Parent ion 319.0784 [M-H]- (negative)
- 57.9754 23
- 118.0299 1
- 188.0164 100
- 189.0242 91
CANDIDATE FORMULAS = C11H16N2O9 (+0.3 ppm), C15H17ClN4S (-1.8 ppm), C13H21O5PS (+3.0 ppm), C16H12N6S (+3.9 ppm), C20H16O2S (-4.4 ppm); 40 CHNOPSFCl formulas within 5 ppm
FORMULA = C16H12N6S
PRECURSOR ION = C16H11N6S-
FRAGMENTS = 189.0242 C8H5N4S-, 188.0164 C8H4N4S-
GROUPS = thioether; benzene ring; imidazole
SMILES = c1ccc2nc(CSc3n[nH]c4nc5ccccc5n34)[nH]c2c1
INSTRUMENT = Orbitrap ID-X
COLLISION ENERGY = NCE 30
